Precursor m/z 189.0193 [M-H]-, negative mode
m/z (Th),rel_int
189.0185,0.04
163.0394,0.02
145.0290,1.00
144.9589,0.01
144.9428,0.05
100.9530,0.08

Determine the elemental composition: C10H6O4. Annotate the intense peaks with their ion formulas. 145.0290 C9H5O2-. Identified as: chromocarb. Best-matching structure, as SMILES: O=C(O)c1cc(=O)c2ccccc2o1. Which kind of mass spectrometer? Orbitrap ID-X. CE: 15% (normalized).
